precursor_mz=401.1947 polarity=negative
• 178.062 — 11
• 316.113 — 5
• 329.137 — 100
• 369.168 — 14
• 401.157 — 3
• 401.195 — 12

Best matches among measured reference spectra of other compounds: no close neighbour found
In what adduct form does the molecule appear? [M-H]-
Theoretical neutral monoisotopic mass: 402.2016
Formula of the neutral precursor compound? C19H26N6O4
Major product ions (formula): 369.168 C18H21N6O3-; 329.137 C15H17N6O3-; 178.062 C8H8N3O2-
Characteristic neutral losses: CH4O (methanol) to 369.168
Enter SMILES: COCCCn1c(C(=O)NCCCn2ccnc2)cc2c(=O)n(C)c(=O)n(C)c21
Which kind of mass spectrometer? Orbitrap ID-X
Collision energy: 20% (normalized)
